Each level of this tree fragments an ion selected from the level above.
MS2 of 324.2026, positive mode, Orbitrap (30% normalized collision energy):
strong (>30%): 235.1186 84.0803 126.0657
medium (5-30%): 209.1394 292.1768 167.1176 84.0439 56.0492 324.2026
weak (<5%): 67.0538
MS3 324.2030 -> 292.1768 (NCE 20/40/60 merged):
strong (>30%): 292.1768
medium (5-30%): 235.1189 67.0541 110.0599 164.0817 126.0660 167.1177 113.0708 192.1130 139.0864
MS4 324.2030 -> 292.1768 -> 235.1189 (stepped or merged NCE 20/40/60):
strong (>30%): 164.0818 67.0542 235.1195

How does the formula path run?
C15H26N5O3+ -(CH4O)-> C14H22N5O2+ -(C3H7N)-> C11H15N4O2+
Which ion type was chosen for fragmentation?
[M+H]+
What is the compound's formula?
C15H25N5O3
Substance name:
N-(3-METHOXYPROPYL)-4-[(3-METHOXYPYRAZIN-2-YL)AMINO]PIPERIDINE-1-CARBOXAMIDE
Annotated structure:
COCCCNC(=O)N1CCC(Nc2nccnc2OC)CC1
